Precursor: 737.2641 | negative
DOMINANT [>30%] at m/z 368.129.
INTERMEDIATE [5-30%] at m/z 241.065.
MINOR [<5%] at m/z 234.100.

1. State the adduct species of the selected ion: [2M-H]-
2. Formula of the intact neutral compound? C16H23N3O5S
3. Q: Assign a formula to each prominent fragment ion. 241.065 C10H13N2O3S-
4. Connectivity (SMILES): CN1CCOC(C(=O)Nc2cc(S(=O)(=O)N3CCCC3)ccc2O)C1
5. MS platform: Bruker timsTOF Pro 2
6. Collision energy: stepped 20/40/60 eV
7. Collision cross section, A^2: 264.5
